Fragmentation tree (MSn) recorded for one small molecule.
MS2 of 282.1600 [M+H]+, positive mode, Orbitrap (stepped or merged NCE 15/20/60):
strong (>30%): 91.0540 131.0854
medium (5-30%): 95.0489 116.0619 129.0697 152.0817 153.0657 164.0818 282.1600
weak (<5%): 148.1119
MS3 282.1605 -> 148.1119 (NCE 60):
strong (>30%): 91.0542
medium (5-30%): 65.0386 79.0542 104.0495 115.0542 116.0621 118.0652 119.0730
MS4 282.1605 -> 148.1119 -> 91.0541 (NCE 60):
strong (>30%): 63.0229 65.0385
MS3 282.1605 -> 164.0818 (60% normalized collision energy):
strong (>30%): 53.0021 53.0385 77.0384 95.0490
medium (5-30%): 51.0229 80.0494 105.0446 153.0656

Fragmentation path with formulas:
C17H20N3O+ -(C7H6N2O)-> C10H14N+ -(C3H7N)-> C7H7+
C17H20N3O+ -(C9H10)-> C8H10N3O+
Suggest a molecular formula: C17H19N3O
Structure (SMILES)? O=C(NC(c1ccccc1)C1CC1)c1cc(C2CC2)[nH]n1
